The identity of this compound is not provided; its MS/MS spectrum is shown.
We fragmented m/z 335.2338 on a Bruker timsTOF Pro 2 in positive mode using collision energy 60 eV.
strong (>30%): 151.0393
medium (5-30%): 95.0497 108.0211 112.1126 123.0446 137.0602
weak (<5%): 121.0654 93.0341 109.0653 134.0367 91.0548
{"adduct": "[M+H]+", "neutral_mass": "334.2256", "fragments": "151.0393 C8H7O3+, 137.0602 C8H9O2+, 123.0446 C7H7O2+, 112.1126 C7H14N+, 95.0497 C6H7O+", "formula": "C19H30N2O3", "groups": "amide, methoxy, tertiary amine, benzene ring, piperidine", "smiles": "COc1ccc(C(=O)NCC2CCN(C)CC2)c(OCC(C)C)c1"}
